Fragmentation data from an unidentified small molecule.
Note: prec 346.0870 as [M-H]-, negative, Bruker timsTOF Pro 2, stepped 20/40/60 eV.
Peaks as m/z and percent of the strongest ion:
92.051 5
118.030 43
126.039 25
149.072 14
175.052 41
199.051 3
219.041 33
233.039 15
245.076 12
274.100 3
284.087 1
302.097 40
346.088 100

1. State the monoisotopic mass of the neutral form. 347.0940
2. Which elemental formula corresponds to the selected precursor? C16H16N3O4S-
3. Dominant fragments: 302.097 C15H16N3O2S-, 245.076 C13H13N2OS-, 233.039 C11H9N2O2S-, 219.041 C10H7N2O4-, 175.052 C9H7N2O2-, 149.072 C8H9N2O-, 126.039 C6H8NS-, 118.030 C7H4NO-
4. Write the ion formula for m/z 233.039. C11H9N2O2S-
5. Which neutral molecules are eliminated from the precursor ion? CO2 (carbon dioxide) to 302.097
6. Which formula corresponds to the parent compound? C16H17N3O4S
7. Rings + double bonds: 10
8. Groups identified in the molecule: carboxylic acid, amide, benzene ring, thiazole
9. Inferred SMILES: CC(C)c1ncc(C(=O)Nc2ccc(C(=O)NCC(=O)O)cc2)s1
